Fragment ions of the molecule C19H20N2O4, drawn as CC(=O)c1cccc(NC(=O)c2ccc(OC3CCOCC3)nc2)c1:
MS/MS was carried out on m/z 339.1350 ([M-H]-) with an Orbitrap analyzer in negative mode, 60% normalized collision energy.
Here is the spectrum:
| 41.0028 | 5 |
| 41.9980 | 18 |
| 76.0187 | 16 |
| 94.0293 | 71 |
| 101.0602 | 5 |
| 160.0397 | 28 |
| 211.0506 | 32 |
| 212.0710 | 14 |
| 225.0662 | 13 |
| 237.0662 | 9 |
| 253.0612 | 100 |
| 255.0769 | 22 |
